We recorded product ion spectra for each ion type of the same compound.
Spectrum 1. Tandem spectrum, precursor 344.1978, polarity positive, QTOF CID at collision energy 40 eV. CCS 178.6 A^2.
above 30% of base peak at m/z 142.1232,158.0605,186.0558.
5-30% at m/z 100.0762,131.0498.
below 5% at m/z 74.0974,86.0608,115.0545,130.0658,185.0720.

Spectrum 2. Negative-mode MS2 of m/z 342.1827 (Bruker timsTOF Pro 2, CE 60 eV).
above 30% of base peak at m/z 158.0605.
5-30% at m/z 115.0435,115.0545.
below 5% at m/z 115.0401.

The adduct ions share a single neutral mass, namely 343.1905 from 344.1978 as [M+H]+, 343.1900 from 342.1827 as [M-H]-.
1. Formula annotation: C19H25N3O3
2. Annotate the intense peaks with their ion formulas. from the [M+H]+ precursor, 186.0558 C11H8NO2+, 158.0605 C10H8NO+, 142.1232 C8H16NO+, 100.0762 C5H10NO+, 86.0608 C4H8NO+
3. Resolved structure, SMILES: CCN(CC)C(=O)CCCNC(=O)Cc1cc2ccccc2c(=O)[nH]1
